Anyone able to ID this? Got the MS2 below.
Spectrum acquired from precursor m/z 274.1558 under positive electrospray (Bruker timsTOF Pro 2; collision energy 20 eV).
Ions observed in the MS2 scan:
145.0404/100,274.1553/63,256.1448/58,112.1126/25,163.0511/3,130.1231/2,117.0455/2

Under [M+H]+, neutral M equals 274.1558 - 1.0073 = 273.1485 Da.
A 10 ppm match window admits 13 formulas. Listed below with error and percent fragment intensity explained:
C7H21ClFN7O +1.9 ppm, 84%
C15H19N3O2 +2.9 ppm, 100%
C13H24NO3P -3.1 ppm, 99%
C14H24ClNO2 -3.8 ppm, 47%
C10H20ClN7 +6.0 ppm, 69%
Taking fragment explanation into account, C15H19N3O2 ranks highest (+2.9 ppm; RDBE 8).
Product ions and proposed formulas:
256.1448 C15H18N3O+, loss of water (H2O)
145.0404 C8H5N2O+, loss of C7H15NO
112.1126 C7H14N+, loss of C8H6N2O2
Bond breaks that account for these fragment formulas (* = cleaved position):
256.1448 *C1(CC)CCCN(C(=O)c2cc3cccnc3[nH]2)C1
145.0404 *C(=O)c1cc2cccnc2[nH]1
112.1126 *N1CCCC(*)(CC)C1
Our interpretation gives 3-ethyl-1-{1H-pyrrolo[2,3-b]pyridine-2-carbonyl}piperidin-3-ol (C15H19N3O2): CCC1(O)CCCN(C(=O)c2cc3cccnc3[nH]2)C1
Similar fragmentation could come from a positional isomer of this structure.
